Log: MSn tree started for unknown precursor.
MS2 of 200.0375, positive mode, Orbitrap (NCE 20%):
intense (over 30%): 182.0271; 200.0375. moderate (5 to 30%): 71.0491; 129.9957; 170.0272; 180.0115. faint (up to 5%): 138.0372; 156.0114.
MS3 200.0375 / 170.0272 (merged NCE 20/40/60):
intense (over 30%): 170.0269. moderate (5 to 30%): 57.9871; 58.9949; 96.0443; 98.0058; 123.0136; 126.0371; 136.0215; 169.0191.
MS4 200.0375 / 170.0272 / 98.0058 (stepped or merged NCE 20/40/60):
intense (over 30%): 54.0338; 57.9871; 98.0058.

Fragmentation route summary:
C8H10NO3S+, minus CH2O gives C7H8NO2S+, minus C3H4O2 gives C4H4NS+
Question: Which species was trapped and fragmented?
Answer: [M+H]+
Question: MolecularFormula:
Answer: C8H9NO3S
Question: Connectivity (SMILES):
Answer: O=C(O)c1cnc(C2CCCO2)s1
